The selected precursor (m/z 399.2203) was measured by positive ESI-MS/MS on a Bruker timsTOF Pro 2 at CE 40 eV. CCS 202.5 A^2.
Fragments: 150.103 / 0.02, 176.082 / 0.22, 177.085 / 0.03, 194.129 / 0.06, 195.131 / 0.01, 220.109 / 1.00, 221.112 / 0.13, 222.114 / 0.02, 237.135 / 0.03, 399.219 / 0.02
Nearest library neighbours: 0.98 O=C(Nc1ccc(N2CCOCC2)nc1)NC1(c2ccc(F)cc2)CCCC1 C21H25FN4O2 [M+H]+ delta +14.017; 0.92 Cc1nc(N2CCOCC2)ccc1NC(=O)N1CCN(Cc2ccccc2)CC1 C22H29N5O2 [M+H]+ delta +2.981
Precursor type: [M+H]+
What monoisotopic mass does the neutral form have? 398.2118
Which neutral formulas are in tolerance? C12H28F2N10OS (-1.5 ppm), C16H29F3N4O4 (-2.7 ppm), C22H27FN4O2 (+3.1 ppm), C15H35N4O4PS (+3.4 ppm), C17H33F2N2O4P (-4.0 ppm); 71 CHNOPSFCl formulas within 10 ppm
Neutral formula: C22H27FN4O2
Enter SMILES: c1cc(C2(NC(=O)Nc3ccc(N4CCOCC4)nc3C)CCCC2)ccc1F
